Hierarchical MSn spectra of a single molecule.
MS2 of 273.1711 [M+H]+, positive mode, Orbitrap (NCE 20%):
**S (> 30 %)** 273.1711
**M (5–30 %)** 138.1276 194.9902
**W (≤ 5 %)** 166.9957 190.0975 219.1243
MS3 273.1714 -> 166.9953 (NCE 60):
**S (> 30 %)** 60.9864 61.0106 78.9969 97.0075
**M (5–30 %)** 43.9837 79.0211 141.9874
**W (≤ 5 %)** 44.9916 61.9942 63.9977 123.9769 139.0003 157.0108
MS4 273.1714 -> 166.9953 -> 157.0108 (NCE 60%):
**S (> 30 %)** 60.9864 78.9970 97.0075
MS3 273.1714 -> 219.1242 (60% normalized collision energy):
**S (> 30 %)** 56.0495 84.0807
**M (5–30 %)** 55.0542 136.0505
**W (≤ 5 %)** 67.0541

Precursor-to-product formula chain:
C15H21N4O+ -(C4H6)-> C11H15N4O+
{"formula": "C15H20N4O", "smiles": "c1(=O)[nH]c2cccnc2n1C1CCCN(CC2CC2)C1"}
